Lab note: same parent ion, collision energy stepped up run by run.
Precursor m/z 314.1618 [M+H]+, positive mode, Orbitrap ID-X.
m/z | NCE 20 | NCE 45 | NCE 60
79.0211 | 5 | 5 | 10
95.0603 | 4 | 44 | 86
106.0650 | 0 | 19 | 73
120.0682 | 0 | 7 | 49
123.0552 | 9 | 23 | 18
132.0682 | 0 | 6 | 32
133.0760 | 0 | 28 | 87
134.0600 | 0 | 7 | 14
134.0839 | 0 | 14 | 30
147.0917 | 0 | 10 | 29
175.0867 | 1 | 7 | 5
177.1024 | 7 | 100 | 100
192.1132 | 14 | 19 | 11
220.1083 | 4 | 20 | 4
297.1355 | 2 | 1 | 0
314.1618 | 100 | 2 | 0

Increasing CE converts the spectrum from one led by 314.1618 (C16H20N5O2+) to one led by 177.1024 (C10H13N2O+).
Which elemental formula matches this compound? C16H19N5O2
Give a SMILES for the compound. Cc1cc(C(=O)NCc2cccc(N3CCOCC3)n2)cnn1
